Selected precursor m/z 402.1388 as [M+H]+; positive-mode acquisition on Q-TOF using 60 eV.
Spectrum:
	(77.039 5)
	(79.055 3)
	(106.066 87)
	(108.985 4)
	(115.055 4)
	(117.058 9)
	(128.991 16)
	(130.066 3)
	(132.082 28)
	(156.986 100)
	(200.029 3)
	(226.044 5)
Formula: C21H21ClFN3O2
Smiles: C1(=O)Nc2ccccc2CCC1N1CCN(C(=O)c2c(F)cccc2Cl)CC1
